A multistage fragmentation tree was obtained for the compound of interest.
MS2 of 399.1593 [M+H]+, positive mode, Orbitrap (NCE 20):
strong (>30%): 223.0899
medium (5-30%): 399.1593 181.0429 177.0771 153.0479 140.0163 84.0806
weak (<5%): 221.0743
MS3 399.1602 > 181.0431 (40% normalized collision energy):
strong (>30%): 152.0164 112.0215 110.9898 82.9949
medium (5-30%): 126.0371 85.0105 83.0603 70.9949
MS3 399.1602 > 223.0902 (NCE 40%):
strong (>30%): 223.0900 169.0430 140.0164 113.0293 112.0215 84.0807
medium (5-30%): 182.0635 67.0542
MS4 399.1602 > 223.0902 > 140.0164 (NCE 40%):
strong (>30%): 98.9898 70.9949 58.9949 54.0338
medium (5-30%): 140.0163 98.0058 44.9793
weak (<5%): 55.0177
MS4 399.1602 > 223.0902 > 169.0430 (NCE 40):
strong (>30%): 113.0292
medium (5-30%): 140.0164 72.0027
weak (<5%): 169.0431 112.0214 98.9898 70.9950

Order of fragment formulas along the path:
C19H23N6O2S+ -(C11H14N4O)-> C8H9N2OS+
C19H23N6O2S+ -(C8H8N4O)-> C11H15N2OS+ -(C5H9N)-> C6H6NOS+
C19H23N6O2S+ -(C8H8N4O)-> C11H15N2OS+ -(C4H6)-> C7H9N2OS+
1. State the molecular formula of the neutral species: C19H22N6O2S
2. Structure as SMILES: Cc1ncc(CC(=O)N2CCC(Oc3ncc(-c4cnn(C)c4)cn3)CC2)s1
3. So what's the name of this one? 2-(2-methyl-1,3-thiazol-5-yl)-1-(4-{[5-(1-methyl-1H-pyrazol-4-yl)pyrimidin-2-yl]oxy}piperidin-1-yl)ethan-1-one
